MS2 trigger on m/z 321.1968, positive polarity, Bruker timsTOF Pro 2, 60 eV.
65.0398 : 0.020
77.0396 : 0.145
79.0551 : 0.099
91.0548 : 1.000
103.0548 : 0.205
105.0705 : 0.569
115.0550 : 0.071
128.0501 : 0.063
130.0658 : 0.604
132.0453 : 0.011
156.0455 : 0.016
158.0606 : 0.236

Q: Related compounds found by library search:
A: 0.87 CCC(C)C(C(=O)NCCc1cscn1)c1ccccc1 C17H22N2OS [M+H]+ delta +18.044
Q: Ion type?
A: [M+H]+
Q: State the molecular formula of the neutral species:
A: C21H24N2O
Q: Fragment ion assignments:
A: 158.0606 C10H8NO+; 130.0658 C9H8N+; 105.0705 C8H9+; 103.0548 C8H7+; 91.0548 C7H7+
Q: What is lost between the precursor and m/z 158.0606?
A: C11H17N
Q: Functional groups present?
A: secondary amine, benzene ring, pyridine
Q: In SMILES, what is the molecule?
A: CC(C)(C)C(NCc1cc2ccccc2[nH]c1=O)c1ccccc1
Q: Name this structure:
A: 3-{[(2,2-dimethyl-1-phenylpropyl)amino]methyl}-1,2-dihydroquinolin-2-one
